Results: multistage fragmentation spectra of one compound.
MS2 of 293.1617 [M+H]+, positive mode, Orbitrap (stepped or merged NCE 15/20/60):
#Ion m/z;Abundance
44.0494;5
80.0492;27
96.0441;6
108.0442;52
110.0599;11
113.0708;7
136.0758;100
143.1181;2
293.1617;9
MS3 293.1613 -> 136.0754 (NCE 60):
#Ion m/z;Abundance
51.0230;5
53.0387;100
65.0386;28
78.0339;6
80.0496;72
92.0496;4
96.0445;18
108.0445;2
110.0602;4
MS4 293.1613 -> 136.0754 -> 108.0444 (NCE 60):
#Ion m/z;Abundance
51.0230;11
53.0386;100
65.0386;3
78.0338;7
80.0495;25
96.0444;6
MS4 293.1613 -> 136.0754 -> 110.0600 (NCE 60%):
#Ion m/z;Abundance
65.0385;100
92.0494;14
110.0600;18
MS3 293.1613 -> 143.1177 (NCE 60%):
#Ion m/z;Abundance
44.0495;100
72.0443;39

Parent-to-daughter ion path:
C14H21N4O3+ -(C6H11N3O2)-> C8H10NO+ -(C2H4)-> C6H6NO+
C14H21N4O3+ -(C6H11N3O2)-> C8H10NO+ -(C2H2)-> C6H8NO+
1. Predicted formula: C14H20N4O3
2. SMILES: C1CN(C(=O)NCc2cccnc2OCC)C(C)C(=O)N1
